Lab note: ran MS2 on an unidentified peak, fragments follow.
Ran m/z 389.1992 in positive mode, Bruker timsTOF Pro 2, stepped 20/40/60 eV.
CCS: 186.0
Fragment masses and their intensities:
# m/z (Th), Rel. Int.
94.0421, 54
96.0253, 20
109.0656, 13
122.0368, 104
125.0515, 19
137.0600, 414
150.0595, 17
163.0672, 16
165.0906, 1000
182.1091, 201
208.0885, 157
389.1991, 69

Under [M+H]+, neutral M equals 389.1992 - 1.0073 = 388.1919 Da.
88 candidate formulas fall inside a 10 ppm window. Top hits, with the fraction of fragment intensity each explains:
C13H25FN10OS +0.4 ppm, 100%
C17H26F2N4O4 -0.7 ppm, 100%
C20H25FN4O3 +2.2 ppm, 100%
C20H28N4O2S -3.5 ppm, 100%
Product-ion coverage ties C20H25FN4O3 with C17H26F2N4O4; formula assigned as C20H25FN4O3 (+2.2 ppm, RDBE 10).
Fragment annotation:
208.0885 C10H11FN3O+, loss of C10H15NO2
182.1091 C9H13FN3+, loss of C11H13NO3
165.0906 C10H13O2+, loss of C10H13FN4O
137.0600 C8H9O2+, loss of C12H17FN4O
Fragment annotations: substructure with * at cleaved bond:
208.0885 *C(=O)NC1CCN(c2ncccc2F)C1
182.1091 *NC1CCN(c2ncccc2F)C1
165.0906 *Cc1ccc(OC)c(OCC)c1
Confirmed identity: 1-[(3-ethoxy-4-methoxyphenyl)methyl]-3-[1-(3-fluoropyridin-2-yl)pyrrolidin-3-yl]urea, C20H25FN4O3, CCOc1cc(CNC(=O)NC2CCN(c3ncccc3F)C2)ccc1OC
